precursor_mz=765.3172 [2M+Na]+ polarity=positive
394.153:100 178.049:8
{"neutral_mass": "371.1645", "formula": "C20H22FN3O3", "instrument": "Bruker timsTOF Pro 2", "collision_energy": "20/40/60 eV combined", "ccs": "269.5"}
